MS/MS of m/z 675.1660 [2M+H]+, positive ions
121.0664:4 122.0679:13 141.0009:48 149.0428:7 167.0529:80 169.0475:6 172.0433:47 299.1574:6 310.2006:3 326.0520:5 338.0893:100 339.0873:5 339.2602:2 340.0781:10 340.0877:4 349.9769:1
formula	C16H19NO3S2
fragments	338.0893 C16H20NO3S2+, 167.0529 C9H11OS+, 141.0009 C6H5O2S+
smiles	c1c(CN(C)C(C)c2ccc(S(C)=O)cc2)csc1C(=O)O
instrument	Bruker timsTOF Pro 2
collision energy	stepped 20/40/60 eV
ccs	229.7
